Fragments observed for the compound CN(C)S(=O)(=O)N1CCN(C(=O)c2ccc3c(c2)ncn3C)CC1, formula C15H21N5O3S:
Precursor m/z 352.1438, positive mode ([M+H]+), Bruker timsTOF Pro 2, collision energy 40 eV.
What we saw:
131.0609,16 [C8H7N2+] 132.0685,18 [C8H8N2+] 146.0848,2 159.0560,100 [C9H7N2O+]
